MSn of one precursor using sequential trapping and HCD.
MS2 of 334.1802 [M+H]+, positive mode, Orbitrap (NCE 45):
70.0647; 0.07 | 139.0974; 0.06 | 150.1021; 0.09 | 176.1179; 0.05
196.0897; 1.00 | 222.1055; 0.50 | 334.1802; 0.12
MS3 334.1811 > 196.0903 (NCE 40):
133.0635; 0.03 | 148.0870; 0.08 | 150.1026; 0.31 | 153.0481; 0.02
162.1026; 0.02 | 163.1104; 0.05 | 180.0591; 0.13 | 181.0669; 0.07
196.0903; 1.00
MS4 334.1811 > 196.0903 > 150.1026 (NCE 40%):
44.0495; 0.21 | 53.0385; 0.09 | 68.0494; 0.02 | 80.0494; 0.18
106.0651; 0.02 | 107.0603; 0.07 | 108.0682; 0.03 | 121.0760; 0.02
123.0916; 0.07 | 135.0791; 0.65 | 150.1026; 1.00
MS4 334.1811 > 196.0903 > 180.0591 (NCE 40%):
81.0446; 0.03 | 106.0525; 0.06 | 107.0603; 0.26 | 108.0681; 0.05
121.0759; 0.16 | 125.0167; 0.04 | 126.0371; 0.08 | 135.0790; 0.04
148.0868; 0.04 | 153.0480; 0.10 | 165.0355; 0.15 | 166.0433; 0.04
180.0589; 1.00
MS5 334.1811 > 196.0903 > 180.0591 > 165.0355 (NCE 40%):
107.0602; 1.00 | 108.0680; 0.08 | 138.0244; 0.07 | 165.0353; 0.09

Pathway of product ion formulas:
C15H24N7S+ -(C6H10N4)-> C9H14N3S+ -(CH2S)-> C8H12N3+
C15H24N7S+ -(C6H10N4)-> C9H14N3S+ -(CH4)-> C8H10N3S+ -(CH3)-> C7H7N3S+
{"formula": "C15H23N7S", "smiles": "CCc1cc(N2CCN(CCn3nccn3)CC2)nc(SC)n1"}
